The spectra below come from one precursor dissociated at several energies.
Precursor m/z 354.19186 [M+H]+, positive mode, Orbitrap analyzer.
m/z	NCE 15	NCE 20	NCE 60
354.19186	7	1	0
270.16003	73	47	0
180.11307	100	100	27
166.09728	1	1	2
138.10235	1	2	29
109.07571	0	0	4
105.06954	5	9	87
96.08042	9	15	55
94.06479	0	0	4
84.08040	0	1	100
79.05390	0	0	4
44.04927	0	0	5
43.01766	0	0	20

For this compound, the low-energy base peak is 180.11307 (C9H14N3O+) and the high-energy base peak is 84.08040 (C5H10N+).
1. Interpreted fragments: 270.16003 C16H20N3O+, 180.11307 C9H14N3O+, 138.10235 C7H12N3+, 105.06954 C8H9+, 96.08042 C6H10N+, 84.08040 C5H10N+
2. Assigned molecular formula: C19H23N5O2
3. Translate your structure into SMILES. Cc1ccc(Cc2noc(CN3CCCCC3c3nc(C)no3)n2)cc1
